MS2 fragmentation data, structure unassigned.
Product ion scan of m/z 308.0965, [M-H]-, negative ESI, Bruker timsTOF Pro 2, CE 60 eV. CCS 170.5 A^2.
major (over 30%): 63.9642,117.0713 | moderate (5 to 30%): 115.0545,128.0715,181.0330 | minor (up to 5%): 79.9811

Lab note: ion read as [M-H]-, so M = 308.0965 + 1.0073 = 309.1038 Da.
We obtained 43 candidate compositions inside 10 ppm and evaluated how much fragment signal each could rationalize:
C15H19NO4S +1.0 ppm, 100%
C9H20N5O3PS +4.3 ppm, 100%
C8H16FN7O3S +6.0 ppm, 100%
C13H18F3NO2S +8.9 ppm, 100%
Fragment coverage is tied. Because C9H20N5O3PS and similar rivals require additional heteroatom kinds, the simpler C15H19NO4S is chosen (+1.0 ppm; RDBE 7).
Annotated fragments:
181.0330 C9H9O2S-, loss of C6H9NO2
128.0715 C6H10NO2-, loss of C9H8O2S
117.0713 C9H9-, loss of C6H9NO4S
115.0545 C9H7-, loss of C6H11NO4S
63.9642 O2S-, loss of C15H18NO2
Here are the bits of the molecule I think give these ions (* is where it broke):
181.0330 *S(=O)(=O)C1CC1c1ccccc1
128.0715 *N1C(C)CCC1C(=O)O
117.0713 *C1CC1c1ccccc1
115.0545 *C1CC1c1ccccc1
The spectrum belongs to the C15H19NO4S compound CC1CCC(C(=O)O)N1S(=O)(=O)C1CC1c1ccccc1.
